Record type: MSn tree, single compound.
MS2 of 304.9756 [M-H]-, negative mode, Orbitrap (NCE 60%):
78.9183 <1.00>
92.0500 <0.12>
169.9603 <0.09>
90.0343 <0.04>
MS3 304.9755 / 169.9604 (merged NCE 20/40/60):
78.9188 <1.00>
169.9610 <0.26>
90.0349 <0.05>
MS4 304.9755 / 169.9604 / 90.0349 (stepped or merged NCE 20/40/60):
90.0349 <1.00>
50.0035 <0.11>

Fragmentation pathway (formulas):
C13H10BrN2S-, minus C7H5NS gives C6H5BrN-, minus BrH gives C6H4N-
FORMULA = C13H11BrN2S
SMILES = S=C(Nc1ccccc1)Nc1ccccc1Br
